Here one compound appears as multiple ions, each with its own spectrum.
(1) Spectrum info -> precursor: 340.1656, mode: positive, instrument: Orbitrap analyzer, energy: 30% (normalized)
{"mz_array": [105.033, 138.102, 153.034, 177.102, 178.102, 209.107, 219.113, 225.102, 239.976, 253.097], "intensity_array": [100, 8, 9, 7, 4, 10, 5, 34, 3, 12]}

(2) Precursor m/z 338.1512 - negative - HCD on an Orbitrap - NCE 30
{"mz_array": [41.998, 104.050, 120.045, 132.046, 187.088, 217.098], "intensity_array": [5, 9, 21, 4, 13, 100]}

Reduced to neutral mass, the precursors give 339.1583 from 340.1656 as [M+H]+, 339.1585 from 338.1512 as [M-H]-.
formula	C19H21N3O3
fragments	from the [M+H]+ precursor, 253.097 C15H13N2O2+; 225.102 C14H13N2O+; 209.107 C14H13N2+; 138.102 C7H12N3+; 105.033 C7H5O+
smiles	O=C(NC(Cc1cccnc1)C(=O)NC1CCOC1)c1ccccc1
